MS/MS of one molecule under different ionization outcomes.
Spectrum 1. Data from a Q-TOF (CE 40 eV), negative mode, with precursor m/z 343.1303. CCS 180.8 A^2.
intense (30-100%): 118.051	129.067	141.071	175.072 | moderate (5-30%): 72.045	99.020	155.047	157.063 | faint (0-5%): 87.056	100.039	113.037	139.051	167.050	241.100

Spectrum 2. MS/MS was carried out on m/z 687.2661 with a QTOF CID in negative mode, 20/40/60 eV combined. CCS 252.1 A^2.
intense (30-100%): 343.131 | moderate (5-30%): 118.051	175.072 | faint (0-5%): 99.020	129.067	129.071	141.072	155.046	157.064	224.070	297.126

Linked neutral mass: 344.1376 from 343.1303 as [M-H]-; 344.1367 from 687.2661 as [2M-H]-
{"formula": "C18H20N2O5", "fragments": "from the [2M-H]- precursor, 343.131 C18H19N2O5-, 175.072 C6H11N2O4-, 129.067 C5H9N2O2-, 118.051 C4H8NO3-", "smiles": "CC(O)(CNC(=O)CNC(=O)Cc1cccc2ccccc12)C(=O)O", "name": "2-hydroxy-2-methyl-3-{2-[2-(naphthalen-1-yl)acetamido]acetamido}propanoic acid"}
